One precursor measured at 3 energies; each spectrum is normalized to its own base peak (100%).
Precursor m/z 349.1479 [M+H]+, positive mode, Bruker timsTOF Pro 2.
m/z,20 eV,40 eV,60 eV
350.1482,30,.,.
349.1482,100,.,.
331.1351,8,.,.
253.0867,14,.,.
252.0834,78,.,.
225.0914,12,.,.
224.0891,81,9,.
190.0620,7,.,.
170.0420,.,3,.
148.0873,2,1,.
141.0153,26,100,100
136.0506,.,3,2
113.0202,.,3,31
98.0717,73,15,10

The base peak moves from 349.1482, C17H19F2N4O2+, at the lowest energy to 141.0153, C7H3F2O+, at the highest.
Q: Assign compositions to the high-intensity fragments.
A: 252.0834 C13H12F2NO2+; 224.0891 C12H12F2NO+; 141.0153 C7H3F2O+; 113.0202 C6H3F2+; 98.0717 C4H8N3+
Q: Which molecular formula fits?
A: C17H18F2N4O2
Q: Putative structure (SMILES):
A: Cn1ccc(NC(=O)C2CCN(C(=O)c3ccc(F)cc3F)CC2)n1
Q: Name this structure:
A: 1-(2,4-difluorobenzoyl)-N-(1-methyl-1H-pyrazol-3-yl)piperidine-4-carboxamide
